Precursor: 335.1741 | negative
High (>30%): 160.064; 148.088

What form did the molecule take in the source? [M-H]-. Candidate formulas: C17H20N8 (+0.8 ppm), C13H25FN4O5 (+1.4 ppm), C14H21FN8O (-2.6 ppm), C16H24N4O4 (+4.8 ppm); 12 CHNOPSFCl formulas within 5 ppm. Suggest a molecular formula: C17H20N8. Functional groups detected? piperazine; imidazole; pyrimidine. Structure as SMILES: Cc1nc2c(c(N3CCN(c4ncnc5nc[nH]c45)CC3)n1)CCC2. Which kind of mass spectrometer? Orbitrap ID-X. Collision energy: 60% (normalized).
